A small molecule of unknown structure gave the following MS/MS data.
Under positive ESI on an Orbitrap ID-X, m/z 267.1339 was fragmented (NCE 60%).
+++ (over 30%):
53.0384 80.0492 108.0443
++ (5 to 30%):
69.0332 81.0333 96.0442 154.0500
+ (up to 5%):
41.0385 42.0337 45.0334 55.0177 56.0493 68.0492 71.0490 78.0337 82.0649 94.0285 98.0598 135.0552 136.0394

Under [M+H]+, neutral M equals 267.1339 - 1.0073 = 266.1266 Da.
7 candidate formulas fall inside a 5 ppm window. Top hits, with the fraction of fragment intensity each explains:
C13H18N2O4 -0.1 ppm, 100%
C11H20F2N2OS +0.7 ppm, 77%
C8H19ClN6O2 +3.1 ppm, 54%
C7H19N6O3P +3.8 ppm, 73%
C14H19FN2S +5.0 ppm, 57%
Evidence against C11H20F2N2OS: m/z 136.0394 is matched only by C7H6NO2+ from C13H18N2O4.
The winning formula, C13H18N2O4, shows a -0.1 ppm deviation and RDBE 6.
Product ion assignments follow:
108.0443 C6H6NO+, loss of C7H13NO3
96.0442 C5H6NO+, loss of C8H13NO3
80.0492 C5H6N+, loss of C8H13NO4
69.0332 C4H5O+, loss of C9H14N2O3
53.0384 C4H5+, loss of C9H14N2O4
The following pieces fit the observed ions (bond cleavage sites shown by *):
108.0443 *c1ncoc1C1CC1
96.0442 *CC1CN(*)CCO1
69.0332 *CC(*)COC
Hence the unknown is COCC1CN(C(=O)c2ncoc2C2CC2)CCO1, corresponding to C13H18N2O4.
